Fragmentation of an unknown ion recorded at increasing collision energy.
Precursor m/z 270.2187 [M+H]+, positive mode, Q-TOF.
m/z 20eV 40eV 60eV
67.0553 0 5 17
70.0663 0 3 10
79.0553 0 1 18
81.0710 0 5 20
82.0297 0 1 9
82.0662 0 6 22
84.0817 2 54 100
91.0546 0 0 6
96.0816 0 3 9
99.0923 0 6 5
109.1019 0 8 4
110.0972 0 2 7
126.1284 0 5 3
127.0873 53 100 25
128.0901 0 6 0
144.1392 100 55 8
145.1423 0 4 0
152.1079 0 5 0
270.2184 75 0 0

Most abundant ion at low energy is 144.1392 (C8H18NO+); at high energy it is 84.0817 (C5H10N+).
Fragments: 144.1392 C8H18NO+; 127.0873 C6H11N2O+; 84.0817 C5H10N+; 82.0662 C5H8N+; 81.0710 C6H9+; 79.0553 C6H7+; 70.0663 C4H8N+; 67.0553 C5H7+
Formula: C14H27N3O2
Name: 4-(2-hydroxyethyl)-N-[(pyrrolidin-2-yl)methyl]azepane-1-carboxamide
Smiles: C1CCC(CCO)CCN1C(=O)NCC1CCCN1
